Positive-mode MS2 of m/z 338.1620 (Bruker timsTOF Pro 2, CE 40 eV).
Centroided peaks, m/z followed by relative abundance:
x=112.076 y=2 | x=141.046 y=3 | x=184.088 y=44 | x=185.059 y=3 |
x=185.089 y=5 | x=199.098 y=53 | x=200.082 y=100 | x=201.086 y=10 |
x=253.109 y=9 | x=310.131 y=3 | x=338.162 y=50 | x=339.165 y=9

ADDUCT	[M+H]+
NEUTRAL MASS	337.1539
PRECURSOR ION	C18H20N5O2+
FRAGMENTS	310.131 C16H16N5O2+; 253.109 C14H13N4O+; 199.098 C11H11N4+; 141.046 C9H5N2+
NEUTRAL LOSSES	C2H4 (ethylene) to 310.131
FORMULA	C18H19N5O2
RDBE	12
GROUPS	lactam, aniline nitrogen, benzene ring, pyridine
NAME	1-ethyl-4-{3-[2-(methylamino)quinolin-4-yl]-1,2,4-oxadiazol-5-yl}pyrrolidin-2-one
SMILES	CCN1CC(c2nc(-c3cc(NC)nc4ccccc34)no2)CC1=O
